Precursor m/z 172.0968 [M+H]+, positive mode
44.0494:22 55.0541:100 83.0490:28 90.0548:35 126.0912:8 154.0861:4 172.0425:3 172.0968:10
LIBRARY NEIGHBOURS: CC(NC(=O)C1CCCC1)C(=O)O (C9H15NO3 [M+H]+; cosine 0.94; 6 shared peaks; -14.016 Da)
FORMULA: C8H13NO3
NEUTRAL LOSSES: H2O (water) to 154.0861, CH2O2 (formic acid (or H2O + CO)) to 126.0912
SMILES: CC(NC(=O)C1CCC1)C(=O)O
NAME: 2-(cyclobutylformamido)propanoic acid
INSTRUMENT: Orbitrap ID-X
COLLISION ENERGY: NCE 15
